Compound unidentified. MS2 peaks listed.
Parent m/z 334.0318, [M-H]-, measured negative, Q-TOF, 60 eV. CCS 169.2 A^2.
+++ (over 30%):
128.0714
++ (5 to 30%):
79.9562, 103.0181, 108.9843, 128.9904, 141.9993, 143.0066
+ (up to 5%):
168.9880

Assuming [M-H]-, what neutral mass results? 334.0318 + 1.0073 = 335.0391 Da.
Of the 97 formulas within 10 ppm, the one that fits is C13H15ClFNO4S (-1.1 ppm, RDBE 6).
Main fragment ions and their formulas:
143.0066 C7H5ClF-, loss of C6H9NO4S
128.9904 C6H3ClF-, loss of C7H11NO4S
128.0714 C6H10NO2-, loss of C7H4ClFO2S
108.9843 C6H2Cl-, loss of C7H12FNO4S
79.9562 O3S-, loss of C13H14ClFNO
Possible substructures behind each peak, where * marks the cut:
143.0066 *Cc1ccc(Cl)c(F)c1
128.9904 *c1ccc(Cl)c(F)c1
128.0714 *N1CCCCC1C(=O)O
108.9843 *c1ccc(Cl)c(*)c1
Note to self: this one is O=C(O)C1CCCCN1S(=O)(=O)Cc1ccc(Cl)c(F)c1, C13H15ClFNO4S.
